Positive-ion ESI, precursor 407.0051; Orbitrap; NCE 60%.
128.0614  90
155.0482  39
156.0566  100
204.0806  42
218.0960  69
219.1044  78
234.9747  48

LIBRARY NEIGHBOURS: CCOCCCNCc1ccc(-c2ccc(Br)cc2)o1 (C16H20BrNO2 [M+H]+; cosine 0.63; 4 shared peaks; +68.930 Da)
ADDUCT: [M+H]+
FORMULA: C17H15BrN2O3S
SMILES: S(N)(=O)(=O)c1cccc(NC(=O)C2C3Cc4c(Br)cccc4C32)c1
